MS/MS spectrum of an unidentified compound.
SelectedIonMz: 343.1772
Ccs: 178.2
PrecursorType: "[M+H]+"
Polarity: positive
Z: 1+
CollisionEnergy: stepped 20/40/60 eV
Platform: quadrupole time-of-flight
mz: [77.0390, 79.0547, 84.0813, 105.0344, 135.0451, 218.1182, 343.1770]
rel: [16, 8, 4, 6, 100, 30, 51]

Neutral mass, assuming [M+H]+: 343.1772 - 1.0073 = 342.1699 Da.
My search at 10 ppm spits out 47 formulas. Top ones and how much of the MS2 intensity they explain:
C11H22N10OS +0.1 ppm, 100%
C15H23FN4O4 -1.2 ppm, 100%
C18H22N4O3 +2.1 ppm, 100%
Tie-break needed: C18H22N4O3 = C11H22N10OS on fragment coverage. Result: C18H22N4O3 (+2.1 ppm, RDBE 10).
So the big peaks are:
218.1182 C13H16NO2+, loss of C5H7N3O
135.0451 C8H7O2+, loss of C10H16N4O
105.0344 C7H5O+, loss of C11H18N4O2
84.0813 C5H10N+, loss of C13H13N3O3; tetrahydropyridinium (piperidine type)
79.0547 C6H7+, loss of C12H16N4O3
77.0390 C6H5+, loss of C12H18N4O3; phenyl
Confirmed: CNC(=O)c1ccn(C2CCCN(Cc3cccc4c3OCO4)C2)n1 (C18H22N4O3).
